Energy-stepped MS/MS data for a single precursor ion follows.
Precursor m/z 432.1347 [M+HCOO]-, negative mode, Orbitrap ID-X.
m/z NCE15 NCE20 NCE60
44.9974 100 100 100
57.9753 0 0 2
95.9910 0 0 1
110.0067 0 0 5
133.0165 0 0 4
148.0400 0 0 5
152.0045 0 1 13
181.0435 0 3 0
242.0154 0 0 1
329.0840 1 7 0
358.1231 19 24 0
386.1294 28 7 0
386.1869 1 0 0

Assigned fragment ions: 386.1294 C18H20N5O3S-
Deduce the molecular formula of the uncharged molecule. C18H21N5O3S
Inferred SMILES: CCNC(=O)Cn1cc(-c2csc(-c3ccc(OCC)c(OC)c3)n2)nn1
